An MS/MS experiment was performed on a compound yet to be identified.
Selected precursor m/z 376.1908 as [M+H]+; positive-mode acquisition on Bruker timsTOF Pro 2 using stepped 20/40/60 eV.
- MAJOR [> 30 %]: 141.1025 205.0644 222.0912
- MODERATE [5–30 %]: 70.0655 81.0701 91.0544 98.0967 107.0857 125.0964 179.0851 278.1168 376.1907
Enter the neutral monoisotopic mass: 375.1828. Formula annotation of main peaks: 205.0644 C7H13N2O3S+, 141.1025 C7H13N2O+, 98.0967 C6H12N+. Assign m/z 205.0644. C7H13N2O3S+. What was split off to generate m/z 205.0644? C9H17NO2. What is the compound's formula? C16H29N3O5S. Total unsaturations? 4. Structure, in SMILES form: CCNS(=O)(=O)C1CCN(C(=O)NC2CCOC3(CCOCC3)C2)C1.
